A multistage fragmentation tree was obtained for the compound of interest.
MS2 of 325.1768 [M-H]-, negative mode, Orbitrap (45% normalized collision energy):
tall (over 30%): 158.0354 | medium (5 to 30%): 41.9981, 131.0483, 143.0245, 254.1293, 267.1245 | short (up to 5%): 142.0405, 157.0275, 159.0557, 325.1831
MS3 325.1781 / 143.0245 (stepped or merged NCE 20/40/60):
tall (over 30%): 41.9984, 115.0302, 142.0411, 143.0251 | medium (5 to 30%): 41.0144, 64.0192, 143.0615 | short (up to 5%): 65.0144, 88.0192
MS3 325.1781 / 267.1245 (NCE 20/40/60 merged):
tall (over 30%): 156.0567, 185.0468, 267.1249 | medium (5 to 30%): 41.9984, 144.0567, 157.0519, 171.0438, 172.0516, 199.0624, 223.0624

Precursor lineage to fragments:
C17H21N6O-, minus C2H6N2 gives C15H15N4O-
1. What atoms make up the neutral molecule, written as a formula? C17H22N6O
2. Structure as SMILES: CCn1nnnc1-c1cccc(NC(=O)N2CCC(C3CC3)C2)c1
